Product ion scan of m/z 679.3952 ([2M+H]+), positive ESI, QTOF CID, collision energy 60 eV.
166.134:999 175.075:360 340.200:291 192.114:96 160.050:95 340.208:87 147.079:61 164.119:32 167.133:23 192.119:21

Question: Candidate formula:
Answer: C20H25N3O2
Question: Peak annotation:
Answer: 340.200 C20H26N3O2+; 175.075 C11H11O2+; 166.134 C9H16N3+
Question: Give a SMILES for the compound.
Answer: COc1ccccc1C1CC1C(=O)N1CCCC(c2cc(C)[nH]n2)C1
